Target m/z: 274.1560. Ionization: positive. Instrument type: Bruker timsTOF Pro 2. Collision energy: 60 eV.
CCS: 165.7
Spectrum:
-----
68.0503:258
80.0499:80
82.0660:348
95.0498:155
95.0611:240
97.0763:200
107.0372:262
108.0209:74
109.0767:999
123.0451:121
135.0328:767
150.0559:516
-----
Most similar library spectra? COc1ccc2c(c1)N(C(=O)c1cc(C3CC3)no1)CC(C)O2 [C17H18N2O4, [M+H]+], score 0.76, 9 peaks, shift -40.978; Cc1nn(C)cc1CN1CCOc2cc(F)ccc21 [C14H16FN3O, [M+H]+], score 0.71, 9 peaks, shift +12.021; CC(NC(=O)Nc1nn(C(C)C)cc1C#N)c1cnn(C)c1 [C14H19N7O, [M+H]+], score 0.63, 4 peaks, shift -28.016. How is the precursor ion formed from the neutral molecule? [M+H]+. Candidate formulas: C7H21ClFN7O (+2.6 ppm), C15H19N3O2 (+3.6 ppm), C8H16FN9O (+9.3 ppm); 14 CHNOPSFCl formulas within 10 ppm. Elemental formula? C15H19N3O2. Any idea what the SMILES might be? COc1ccc2c(c1)N(Cc1cn(C)nc1C)CCO2.
